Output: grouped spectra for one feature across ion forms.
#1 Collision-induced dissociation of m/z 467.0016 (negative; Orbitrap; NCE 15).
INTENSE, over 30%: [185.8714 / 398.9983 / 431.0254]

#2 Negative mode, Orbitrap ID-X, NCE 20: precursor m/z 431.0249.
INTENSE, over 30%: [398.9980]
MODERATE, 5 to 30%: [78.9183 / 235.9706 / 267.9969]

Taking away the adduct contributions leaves 432.0322 from 467.0016 as [M+Cl]-; 432.0322 from 431.0249 as [M-H]-.
What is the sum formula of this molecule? C19H17BrN2O5. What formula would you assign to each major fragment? from the [M+Cl]- precursor, 431.0254 C19H16BrN2O5-; 398.9983 C18H12BrN2O4-. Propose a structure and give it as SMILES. COC(=O)N1CCc2ccc(Br)cc2C1C(=O)Nc1ccc2c(c1)OCO2.
